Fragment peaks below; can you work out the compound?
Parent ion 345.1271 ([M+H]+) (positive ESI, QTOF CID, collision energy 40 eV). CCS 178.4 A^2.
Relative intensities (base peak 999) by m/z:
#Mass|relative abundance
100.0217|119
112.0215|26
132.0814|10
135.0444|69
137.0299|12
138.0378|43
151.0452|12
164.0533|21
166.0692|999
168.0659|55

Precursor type [M+H]+; M(neutral) = 345.1271 - 1.0073 = 344.1198 Da.
Mass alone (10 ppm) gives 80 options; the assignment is C18H20N2O3S, error +1.0 ppm, RDBE 10.
Explaining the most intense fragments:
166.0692 C9H12NS+, loss of C9H9NO3
138.0378 C7H8NS+, loss of C11H13NO3
135.0444 C8H7O2+, loss of C10H14N2OS; methylenedioxybenzyl or methoxybenzoyl
100.0217 C4H6NS+, loss of C14H15NO3
Parts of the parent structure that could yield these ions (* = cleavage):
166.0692 *C1(c2nc(C)cs2)CCCC1
135.0444 *Cc1ccc2c(c1)OCO2
100.0217 *c1nc(C)cs1
Here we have 2-(1,3-dioxaindan-5-yl)-N-[1-(4-methyl-1,3-thiazol-2-yl)cyclopentyl]acetamide, C18H20N2O3S, whose SMILES is Cc1csc(C2(NC(=O)Cc3ccc4c(c3)OCO4)CCCC2)n1.
